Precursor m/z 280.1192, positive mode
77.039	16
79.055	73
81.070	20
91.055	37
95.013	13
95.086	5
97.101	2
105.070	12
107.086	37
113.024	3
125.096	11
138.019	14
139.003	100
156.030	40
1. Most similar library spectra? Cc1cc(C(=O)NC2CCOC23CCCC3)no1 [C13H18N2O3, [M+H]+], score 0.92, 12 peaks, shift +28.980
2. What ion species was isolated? [M+H]+
3. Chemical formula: C14H17NO5
4. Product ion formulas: 156.030 C6H6NO4+; 139.003 C6H3O4+; 138.019 C6H4NO3+; 107.086 C8H11+; 91.055 C7H7+; 81.070 C6H9+; 79.055 C6H7+; 77.039 C6H5+
5. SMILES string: O=C(O)c1ccc(C(=O)NC2CCCC3OCCC23)o1
6. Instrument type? Bruker timsTOF Pro 2
7. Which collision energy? 40 eV
